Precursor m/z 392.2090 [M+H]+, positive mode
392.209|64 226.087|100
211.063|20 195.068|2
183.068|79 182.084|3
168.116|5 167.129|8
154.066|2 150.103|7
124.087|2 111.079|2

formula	C22H25N5O2
fragments	226.087 C14H12NO2+; 167.129 C8H15N4+; 150.103 C8H12N3+
smiles	n12nc(CC)nc1CCC(NC(=O)c1ccccc1Nc1ccc(OC)cc1)C2
instrument	Bruker timsTOF Pro 2
collision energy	20/40/60 eV combined
ccs	189.6
